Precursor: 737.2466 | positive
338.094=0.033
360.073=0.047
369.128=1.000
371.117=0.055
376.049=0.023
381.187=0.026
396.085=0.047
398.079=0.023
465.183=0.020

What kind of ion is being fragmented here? [2M+H]+. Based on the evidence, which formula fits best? C20H20N2O3S. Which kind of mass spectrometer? Bruker timsTOF Pro 2. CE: 20 eV. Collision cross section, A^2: 264.7.
